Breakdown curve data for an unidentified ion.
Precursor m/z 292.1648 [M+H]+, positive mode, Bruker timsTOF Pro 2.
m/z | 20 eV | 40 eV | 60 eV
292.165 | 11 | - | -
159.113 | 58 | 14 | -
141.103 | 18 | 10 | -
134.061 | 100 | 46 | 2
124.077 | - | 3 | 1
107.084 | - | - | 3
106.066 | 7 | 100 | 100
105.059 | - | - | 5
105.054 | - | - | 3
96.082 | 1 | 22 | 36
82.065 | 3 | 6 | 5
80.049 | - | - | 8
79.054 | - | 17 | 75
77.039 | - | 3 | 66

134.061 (C8H8NO+) is most intense at low collision energy but is overtaken by 106.066 (C7H8N+) at high collision energy.
Formula	C15H21N3O3
Smiles	NC(=O)CC1(O)CCCN(C(=O)c2cc[nH]c2C2CC2)C1
